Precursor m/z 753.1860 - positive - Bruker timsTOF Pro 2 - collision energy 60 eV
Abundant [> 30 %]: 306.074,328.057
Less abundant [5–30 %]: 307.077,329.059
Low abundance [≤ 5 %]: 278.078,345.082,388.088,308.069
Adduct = [2M+Na]+
Formula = C15H19N5O2S2
Smiles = CC(Sc1nc(N)c2c3c(sc2n1)CCCCC3)C(=O)NC(N)=O
